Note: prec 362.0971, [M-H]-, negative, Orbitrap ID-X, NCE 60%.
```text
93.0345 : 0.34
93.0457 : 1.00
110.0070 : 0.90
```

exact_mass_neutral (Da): 363.1041
Candidate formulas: C10H22ClN3O9 (-0.2 ppm), C20H17N3O2S (+0.6 ppm), C18H19FNO4P (+2.2 ppm), C15H18ClN7S (+3.0 ppm); 55 CHNOPSFCl formulas within 5 ppm
Assigned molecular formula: C20H17N3O2S
Compound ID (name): N'-(3-phenoxybenzylidene)-2-(2-pyridinylsulfanyl)acetohydrazide
Molecular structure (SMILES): O=C(CSc1ccccn1)NN=Cc1cccc(Oc2ccccc2)c1
